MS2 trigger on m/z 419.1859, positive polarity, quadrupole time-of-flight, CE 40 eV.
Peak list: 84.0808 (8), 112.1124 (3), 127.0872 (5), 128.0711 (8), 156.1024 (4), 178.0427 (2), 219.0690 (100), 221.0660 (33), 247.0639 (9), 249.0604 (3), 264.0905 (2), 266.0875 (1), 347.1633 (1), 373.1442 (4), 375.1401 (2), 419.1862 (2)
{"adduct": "[M+H]+", "neutral_mass": "418.1772", "precursor_ion": "C21H28ClN4O3+", "fragments": "247.0639 C13H12ClN2O+; 219.0690 C12H12ClN2+; 84.0808 C5H10N+", "diagnostic_ions": "84.0808 = tetrahydropyridinium (piperidine type)", "formula": "C21H27ClN4O3", "rdbe": "10", "groups": "amide; carbamate; benzene ring; piperidine; pyrazole; aryl chloride", "smiles": "CCOC(=O)N1CCC(NC(=O)Cc2c(C)nn(-c3ccc(Cl)cc3)c2C)CC1", "name": "ethyl 4-{2-[1-(4-chlorophenyl)-3,5-dimethyl-1H-pyrazol-4-yl]acetamido}piperidine-1-carboxylate"}
